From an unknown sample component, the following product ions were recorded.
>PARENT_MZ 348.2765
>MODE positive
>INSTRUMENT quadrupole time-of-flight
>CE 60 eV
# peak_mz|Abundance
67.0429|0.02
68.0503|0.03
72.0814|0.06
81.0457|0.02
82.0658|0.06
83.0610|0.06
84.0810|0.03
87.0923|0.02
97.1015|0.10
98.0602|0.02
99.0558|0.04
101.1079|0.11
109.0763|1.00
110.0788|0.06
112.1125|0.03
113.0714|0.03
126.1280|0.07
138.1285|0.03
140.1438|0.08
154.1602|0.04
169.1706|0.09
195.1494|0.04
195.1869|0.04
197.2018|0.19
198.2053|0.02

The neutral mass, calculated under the [M+H]+ assumption, is 348.2765 - 1.0073 = 347.2692 Da.
Formula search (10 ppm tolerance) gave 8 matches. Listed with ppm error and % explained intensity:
C16H34FN5O2 -1.2 ppm, 50%
C19H33N5O +2.1 ppm, 96%
C17H38N3O2P -2.7 ppm, 50%
Formula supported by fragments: C19H33N5O, +2.1 ppm, RDBE 6.
Main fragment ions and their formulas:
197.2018 C12H25N2+, loss of C7H9N3O
169.1706 C10H21N2+, loss of C9H13N3O
140.1438 C9H18N+, loss of C10H16N4O
126.1280 C8H16N+, loss of C11H18N4O
109.0763 C6H9N2+, loss of C13H25N3O
101.1079 C5H13N2+, loss of C14H21N3O
97.1015 C7H13+, loss of C12H21N5O
82.0658 C5H8N+, loss of C14H26N4O
72.0814 C4H10N+, loss of C15H24N4O
Likely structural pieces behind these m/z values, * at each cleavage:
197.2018 *N1CCCN(CC2CCCCC2)CC1
109.0763 *C(C)c1ccn(C)n1
101.1079 *N1CCCN(*)CC1
97.1015 *CC1CCCCC1
Annotation: C1CN(CC2CCCCC2)CCN(C(=O)NC(C)c2ccn(C)n2)C1, C19H33N5O
